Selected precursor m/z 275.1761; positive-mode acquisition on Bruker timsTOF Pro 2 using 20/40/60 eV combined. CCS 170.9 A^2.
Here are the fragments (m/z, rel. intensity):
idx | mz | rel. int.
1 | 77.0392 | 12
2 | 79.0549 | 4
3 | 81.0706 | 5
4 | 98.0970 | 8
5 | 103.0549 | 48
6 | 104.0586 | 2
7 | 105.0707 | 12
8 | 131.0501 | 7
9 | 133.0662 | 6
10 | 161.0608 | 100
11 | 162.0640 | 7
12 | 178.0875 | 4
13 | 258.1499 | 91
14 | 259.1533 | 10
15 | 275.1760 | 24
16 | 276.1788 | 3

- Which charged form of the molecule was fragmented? [M+H]+
- Exact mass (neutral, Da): 274.1681
- Elemental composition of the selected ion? C16H23N2O2+
- Main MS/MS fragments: 258.1499 C16H20NO2+, 161.0608 C10H9O2+, 105.0707 C8H9+, 103.0549 C8H7+, 77.0392 C6H5+
- Composition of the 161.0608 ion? C10H9O2+
- Which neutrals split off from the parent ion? H3N (ammonia) to 258.1499
- Do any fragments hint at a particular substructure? 77.0392 = phenyl
- Write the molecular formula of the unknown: C16H22N2O2
- Double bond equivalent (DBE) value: 7
- Substructure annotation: amide, primary amine, benzene ring
- Any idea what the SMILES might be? NCC1(NC(=O)c2cccc3c2CCOC3)CCCC1
